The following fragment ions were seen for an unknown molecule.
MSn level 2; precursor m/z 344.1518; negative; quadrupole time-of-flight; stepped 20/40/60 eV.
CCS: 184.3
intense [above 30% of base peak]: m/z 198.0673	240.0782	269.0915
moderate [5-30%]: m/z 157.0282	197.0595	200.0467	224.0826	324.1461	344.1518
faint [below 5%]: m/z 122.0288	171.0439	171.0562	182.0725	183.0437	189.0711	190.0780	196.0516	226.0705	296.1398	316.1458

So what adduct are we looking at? [M-H]-
MolecularFormula: C17H20FN5O2
Key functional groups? amide; benzene ring; aryl fluoride
Output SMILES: CC(OCC1CC1)C(=O)Nc1cc(-n2nnnc2C2CC2)ccc1F
